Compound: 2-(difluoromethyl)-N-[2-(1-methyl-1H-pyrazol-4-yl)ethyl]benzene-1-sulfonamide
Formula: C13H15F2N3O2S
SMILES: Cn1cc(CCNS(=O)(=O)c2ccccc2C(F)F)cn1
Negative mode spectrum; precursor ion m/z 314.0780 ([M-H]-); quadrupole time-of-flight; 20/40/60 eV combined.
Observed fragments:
strong (>30%): 314.0780
medium (5-30%): 165.9968 127.0368 256.0550
weak (<5%): 214.0205 150.0021 274.0655 102.0348 167.0615 190.9987 210.1036 228.0602
Collision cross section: 167.0
